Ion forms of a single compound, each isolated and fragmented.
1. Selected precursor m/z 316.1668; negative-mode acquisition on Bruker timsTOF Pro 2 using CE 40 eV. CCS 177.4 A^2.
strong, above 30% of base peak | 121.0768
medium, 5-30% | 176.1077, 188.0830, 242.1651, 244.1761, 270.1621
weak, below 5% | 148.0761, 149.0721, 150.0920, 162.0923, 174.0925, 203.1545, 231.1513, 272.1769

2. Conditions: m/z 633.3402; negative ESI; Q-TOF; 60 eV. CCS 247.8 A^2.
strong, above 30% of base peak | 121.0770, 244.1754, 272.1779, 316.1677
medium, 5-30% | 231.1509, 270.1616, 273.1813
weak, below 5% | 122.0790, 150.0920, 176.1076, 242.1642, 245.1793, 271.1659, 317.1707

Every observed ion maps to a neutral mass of 317.1741 from 316.1668 as [M-H]-, 317.1737 from 633.3402 as [2M-H]-.
Formula	C17H23N3O3
Fragments	from the [2M-H]- precursor, 316.1677 C17H22N3O3-, 272.1779 C16H22N3O-, 270.1616 C16H20N3O-, 231.1509 C14H19N2O-, 121.0770 C7H9N2-
Smiles	C1CCC2C(C1)CC(C(=O)O)N2C(=O)c1cc(C)nnc1CC
